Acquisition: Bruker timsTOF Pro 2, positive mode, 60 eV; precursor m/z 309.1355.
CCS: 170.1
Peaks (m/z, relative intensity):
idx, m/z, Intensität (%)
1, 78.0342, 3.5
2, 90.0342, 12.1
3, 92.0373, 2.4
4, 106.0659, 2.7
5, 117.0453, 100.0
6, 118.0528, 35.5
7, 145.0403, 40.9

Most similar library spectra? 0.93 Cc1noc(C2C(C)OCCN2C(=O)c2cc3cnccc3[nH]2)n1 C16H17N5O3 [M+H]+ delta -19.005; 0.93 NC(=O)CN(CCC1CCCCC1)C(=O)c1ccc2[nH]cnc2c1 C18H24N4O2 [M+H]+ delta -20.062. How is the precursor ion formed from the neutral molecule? [M+H]+. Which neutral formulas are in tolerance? C9H18ClFN8O (+2.0 ppm), C17H16N4O2 (+2.9 ppm), C10H13FN10O (+7.9 ppm); 35 CHNOPSFCl formulas within 10 ppm. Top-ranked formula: C17H16N4O2. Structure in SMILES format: CC(=O)NCc1ccc(NC(=O)c2ccc3nccn3c2)cc1.
